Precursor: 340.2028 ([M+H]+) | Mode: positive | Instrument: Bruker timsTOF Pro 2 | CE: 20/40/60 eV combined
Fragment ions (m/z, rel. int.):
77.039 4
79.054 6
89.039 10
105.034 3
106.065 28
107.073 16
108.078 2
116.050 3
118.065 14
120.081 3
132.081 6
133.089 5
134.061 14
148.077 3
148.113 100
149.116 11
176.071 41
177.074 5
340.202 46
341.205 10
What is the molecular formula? C20H25N3O2. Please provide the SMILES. CC(=O)NCc1ccc(C(=O)NC(c2ncccc2C)C(C)C)cc1.
